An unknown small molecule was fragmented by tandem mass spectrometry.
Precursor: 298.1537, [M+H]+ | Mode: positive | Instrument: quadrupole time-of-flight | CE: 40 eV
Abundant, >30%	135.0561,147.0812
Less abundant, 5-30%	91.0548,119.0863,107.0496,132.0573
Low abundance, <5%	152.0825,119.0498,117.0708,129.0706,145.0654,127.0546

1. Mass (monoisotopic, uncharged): 297.1477
2. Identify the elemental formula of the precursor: C17H20N3O2+
3. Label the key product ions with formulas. 152.0825 C7H10N3O+, 147.0812 C10H11O+, 135.0561 C7H7N2O+, 132.0573 C7H6N3+, 119.0863 C9H11+, 107.0496 C7H7O+, 91.0548 C7H7+
4. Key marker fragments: 91.0548 = benzyl/tropylium
5. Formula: C17H19N3O2
6. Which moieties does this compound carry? amide, benzene ring, pyrazole
7. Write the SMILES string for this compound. O=C(NC1CCCOc2ccccc21)c1cc2n(n1)CCC2
8. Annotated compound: N-(2,3,4,5-tetrahydro-1-benzoxepin-5-yl)-4H,5H,6H-pyrrolo[1,2-b]pyrazole-2-carboxamide
